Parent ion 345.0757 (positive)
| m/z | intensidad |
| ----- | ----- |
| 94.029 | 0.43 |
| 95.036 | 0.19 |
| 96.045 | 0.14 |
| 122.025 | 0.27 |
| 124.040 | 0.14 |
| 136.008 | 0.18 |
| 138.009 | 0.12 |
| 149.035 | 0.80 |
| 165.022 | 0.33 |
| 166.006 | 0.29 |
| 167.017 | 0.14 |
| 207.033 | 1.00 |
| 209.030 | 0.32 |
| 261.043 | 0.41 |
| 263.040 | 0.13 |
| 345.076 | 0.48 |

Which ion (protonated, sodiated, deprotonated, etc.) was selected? [M+H]+. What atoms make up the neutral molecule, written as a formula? C16H13ClN4O3. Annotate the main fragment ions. 261.043 C13H10ClN2O2+, 207.033 C10H8ClN2O+, 166.006 C8H5ClNO+, 165.022 C8H6ClN2+, 149.035 C7H5N2O2+, 124.040 C6H6NO2+, 122.025 C6H4NO2+, 94.029 C5H4NO+. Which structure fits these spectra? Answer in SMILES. Cc1nc(C(NC(=O)c2cncc(O)c2)c2ccc(Cl)cc2)no1. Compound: N-[(4-chlorophenyl)(5-methyl-1,2,4-oxadiazol-3-yl)methyl]-5-hydroxypyridine-3-carboxamide. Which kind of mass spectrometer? Bruker timsTOF Pro 2. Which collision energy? stepped 20/40/60 eV. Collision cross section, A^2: 192.9.
